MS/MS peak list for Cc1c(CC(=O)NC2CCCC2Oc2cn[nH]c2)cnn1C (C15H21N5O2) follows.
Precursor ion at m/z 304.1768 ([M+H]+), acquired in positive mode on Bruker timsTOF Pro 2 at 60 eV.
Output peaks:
137.0711,3.4 (C7H9N2O+)
109.0763,100.0 (C6H9N2+)
95.0608,3.7 (C5H7N2+)
94.0654,2.3 (C6H8N+)
85.0399,2.6 (C3H5N2O+)
84.0814,9.7 (C5H10N+)
82.0656,19.8 (C5H8N+)
80.0503,2.2 (C5H6N+)
68.0502,3.4 (C4H6N+)
67.0547,3.4 (C5H7+)
